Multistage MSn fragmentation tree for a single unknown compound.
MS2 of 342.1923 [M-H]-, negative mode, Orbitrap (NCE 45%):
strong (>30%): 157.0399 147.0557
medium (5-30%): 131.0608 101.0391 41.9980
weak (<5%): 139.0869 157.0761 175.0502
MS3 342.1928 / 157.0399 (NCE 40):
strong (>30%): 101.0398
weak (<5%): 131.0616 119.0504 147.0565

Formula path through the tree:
C18H24N5O2-, minus C9H19N3O gives C9H5N2O-
Candidate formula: C18H25N5O2. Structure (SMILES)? CN(C)C(=O)N1CCN(C(=O)Cc2[nH]nc3ccccc23)C(C)(C)C1.
